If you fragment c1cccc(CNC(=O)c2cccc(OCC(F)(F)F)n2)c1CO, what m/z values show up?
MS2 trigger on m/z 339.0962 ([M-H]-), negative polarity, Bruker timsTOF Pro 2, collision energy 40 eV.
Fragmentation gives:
intense [>30%]:
136.0209 [C7H3FNO-],144.0476
moderate [5-30%]:
104.0545,116.0507 [C8H6N-],118.0307,197.0458
faint [<5%]:
210.0348,296.0135
